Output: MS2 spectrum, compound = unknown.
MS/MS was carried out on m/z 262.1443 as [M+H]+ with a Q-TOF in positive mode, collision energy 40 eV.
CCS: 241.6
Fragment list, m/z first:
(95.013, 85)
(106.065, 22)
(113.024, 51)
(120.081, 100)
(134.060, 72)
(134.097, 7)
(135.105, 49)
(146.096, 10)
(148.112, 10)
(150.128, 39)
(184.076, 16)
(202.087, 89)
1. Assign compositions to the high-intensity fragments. 202.087 C12H12NO2+, 134.060 C8H8NO+, 95.013 C5H3O2+
2. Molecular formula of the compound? C15H19NO3
3. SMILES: CC(C)c1ccc(N(C)C(=O)C2(C(=O)O)CC2)cc1
